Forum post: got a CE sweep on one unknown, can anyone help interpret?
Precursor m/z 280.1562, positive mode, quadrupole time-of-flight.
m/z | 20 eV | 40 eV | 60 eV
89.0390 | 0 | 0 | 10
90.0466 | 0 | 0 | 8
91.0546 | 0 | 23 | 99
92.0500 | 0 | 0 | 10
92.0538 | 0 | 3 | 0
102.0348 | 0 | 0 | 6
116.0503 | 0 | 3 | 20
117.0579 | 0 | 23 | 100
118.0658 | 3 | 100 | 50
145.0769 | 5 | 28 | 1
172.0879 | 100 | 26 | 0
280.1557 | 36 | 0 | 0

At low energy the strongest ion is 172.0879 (C10H10N3+), but at high energy 117.0579 (C8H7N+) outgrows it.
Adduct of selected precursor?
[M+H]+
List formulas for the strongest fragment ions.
172.0879 C10H10N3+; 118.0658 C8H8N+; 117.0579 C8H7N+; 116.0503 C8H6N+; 91.0546 C7H7+
What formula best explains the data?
C16H17N5
Annotated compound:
6-methyl-N-{[3-methyl-4-(1H-1,2,4-triazol-1-yl)phenyl]methyl}pyridin-2-amine
Structure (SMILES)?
Cc1cccc(NCc2ccc(-n3cncn3)c(C)c2)n1
